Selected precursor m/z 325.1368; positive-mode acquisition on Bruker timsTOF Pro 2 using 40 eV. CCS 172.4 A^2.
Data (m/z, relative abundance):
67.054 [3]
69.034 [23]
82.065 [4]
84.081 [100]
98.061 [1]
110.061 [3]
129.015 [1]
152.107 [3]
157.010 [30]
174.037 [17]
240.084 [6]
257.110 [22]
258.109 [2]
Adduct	[M+H]+
Formula	C16H18F2N2O3
Smiles	O=C(NC1CCN(C(=O)C2CC2)CC1)c1c(F)ccc(O)c1F
